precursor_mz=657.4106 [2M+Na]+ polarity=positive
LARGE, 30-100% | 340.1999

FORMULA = C18H27N3O2
FRAGMENTS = 340.1999 C18H27N3NaO2+
RDBE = 7
INSTRUMENT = Bruker timsTOF Pro 2
COLLISION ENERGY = 20/40/60 eV combined
CCS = 275.7
